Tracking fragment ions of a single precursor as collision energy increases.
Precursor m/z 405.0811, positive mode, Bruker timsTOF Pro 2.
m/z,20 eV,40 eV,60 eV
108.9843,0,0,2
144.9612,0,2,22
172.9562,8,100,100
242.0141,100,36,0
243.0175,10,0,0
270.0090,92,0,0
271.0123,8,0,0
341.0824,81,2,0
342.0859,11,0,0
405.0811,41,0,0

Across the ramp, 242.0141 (C11H10Cl2NO+) is the base peak at the low end and 172.9562 (C7H3Cl2O+) at the high end.
1. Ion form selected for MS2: [M+H]+
2. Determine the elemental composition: C17H22Cl2N2O3S
3. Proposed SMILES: C1CCN(C(=O)c2cc(Cl)cc(Cl)c2)C1C(=O)NC(C)CCS(C)=O
4. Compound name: 1-(3,5-dichlorobenzoyl)-N-(4-methanesulfinylbutan-2-yl)pyrrolidine-2-carboxamide
